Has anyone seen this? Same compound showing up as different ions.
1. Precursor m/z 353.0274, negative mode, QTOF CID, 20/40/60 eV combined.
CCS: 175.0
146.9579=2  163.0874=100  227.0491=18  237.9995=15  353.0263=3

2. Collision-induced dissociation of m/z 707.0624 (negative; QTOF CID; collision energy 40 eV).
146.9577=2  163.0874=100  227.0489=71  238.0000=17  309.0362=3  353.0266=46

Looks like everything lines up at 354.0347 from 353.0274 as [M-H]-, 354.0348 from 707.0624 as [2M-H]- neutral.
Question: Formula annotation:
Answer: C14H14N2O5S2
Question: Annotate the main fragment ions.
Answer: from the [M-H]- precursor, 237.9995 C10H8NO2S2-; 227.0491 C9H11N2O3S-; 163.0874 C9H11N2O-
Question: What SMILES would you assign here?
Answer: NC(=O)CCN(c1ccccc1)S(=O)(=O)c1cc(C(=O)O)cs1
